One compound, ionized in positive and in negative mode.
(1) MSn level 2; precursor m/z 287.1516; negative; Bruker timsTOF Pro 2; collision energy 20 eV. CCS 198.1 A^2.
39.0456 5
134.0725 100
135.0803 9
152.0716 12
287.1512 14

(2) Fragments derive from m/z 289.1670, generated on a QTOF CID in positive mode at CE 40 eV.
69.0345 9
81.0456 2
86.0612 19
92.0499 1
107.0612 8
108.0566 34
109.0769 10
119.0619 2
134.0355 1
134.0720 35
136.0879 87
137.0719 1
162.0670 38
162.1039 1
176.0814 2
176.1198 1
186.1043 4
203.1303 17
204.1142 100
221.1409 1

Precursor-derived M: 288.1589 from 287.1516 as [M-H]-, 288.1597 from 289.1670 as [M+H]+.
1. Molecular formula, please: C15H20N4O2
2. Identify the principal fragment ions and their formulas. from the [M-H]- precursor, 152.0716 C8H10NO2-; 134.0725 C7H8N3-
3. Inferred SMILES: O=C(CCCNC(=O)C1CC1)Nc1cnc(C2CC2)nc1
